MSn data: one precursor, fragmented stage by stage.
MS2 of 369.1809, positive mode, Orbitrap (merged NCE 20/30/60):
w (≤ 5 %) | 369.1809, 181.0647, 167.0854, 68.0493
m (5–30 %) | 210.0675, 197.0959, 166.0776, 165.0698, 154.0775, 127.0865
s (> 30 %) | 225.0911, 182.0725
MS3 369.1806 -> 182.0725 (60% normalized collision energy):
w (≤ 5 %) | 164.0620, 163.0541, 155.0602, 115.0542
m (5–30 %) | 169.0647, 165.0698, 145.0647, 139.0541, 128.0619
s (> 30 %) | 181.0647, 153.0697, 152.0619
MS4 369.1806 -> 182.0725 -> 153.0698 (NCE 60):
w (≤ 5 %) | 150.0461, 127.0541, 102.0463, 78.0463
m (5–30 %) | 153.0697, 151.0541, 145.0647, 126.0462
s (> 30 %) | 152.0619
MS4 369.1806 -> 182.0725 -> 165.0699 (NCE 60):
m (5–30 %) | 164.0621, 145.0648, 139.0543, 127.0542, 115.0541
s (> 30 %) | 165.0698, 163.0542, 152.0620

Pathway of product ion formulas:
C21H25N2O4+ -(C8H15N2O3)-> C13H10O+ -(CHO)-> C12H9+
C21H25N2O4+ -(C8H15N2O3)-> C13H10O+ -(HO)-> C13H9+
Which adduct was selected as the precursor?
[M+H]+
Assigned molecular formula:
C21H24N2O4
Predicted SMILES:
COc1ccc(-c2ccccc2C)c(C(=O)N2CC(O)C(CC(N)=O)C2)c1
